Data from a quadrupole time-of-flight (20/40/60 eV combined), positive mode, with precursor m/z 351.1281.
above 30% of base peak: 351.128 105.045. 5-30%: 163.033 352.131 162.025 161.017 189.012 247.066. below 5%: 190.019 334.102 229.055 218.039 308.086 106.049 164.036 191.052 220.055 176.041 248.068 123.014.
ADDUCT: [M+H]+
NEUTRAL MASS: 350.1201
PRECURSOR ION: C19H19N4OS+
FRAGMENTS: 163.033 C8H7N2S+; 162.025 C8H6N2S+; 161.017 C8H5N2S+
FORMULA: C19H18N4OS
RDBE: 13
GROUPS: amide; primary amine; benzene ring; pyridine; pyrrolidine; thiazole
SMILES: NC1CN(C(=O)c2cnc(-c3ccncc3)s2)CC1c1ccccc1
